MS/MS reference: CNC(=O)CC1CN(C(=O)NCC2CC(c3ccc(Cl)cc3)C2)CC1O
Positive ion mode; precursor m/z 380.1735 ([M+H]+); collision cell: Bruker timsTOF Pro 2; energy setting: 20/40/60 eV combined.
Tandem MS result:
large: 159.1133, 185.0926. medium: 128.0711, 110.0608, 68.0501, 82.0658, 141.1029, 380.1746, 98.0605. small: 124.0763, 74.0608, 362.1640, 125.0160.
Collision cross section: 200.0
